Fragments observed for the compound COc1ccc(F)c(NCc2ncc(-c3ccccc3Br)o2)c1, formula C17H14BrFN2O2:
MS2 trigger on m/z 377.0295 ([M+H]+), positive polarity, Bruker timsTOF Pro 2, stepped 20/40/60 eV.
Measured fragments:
101.0389:30 102.0465:360 154.9497:31 180.9650:999 182.9453:107 235.9710:651[C10H7BrNO+] 377.0302:89[C17H15BrFN2O2+]
Ion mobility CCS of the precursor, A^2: 179.4
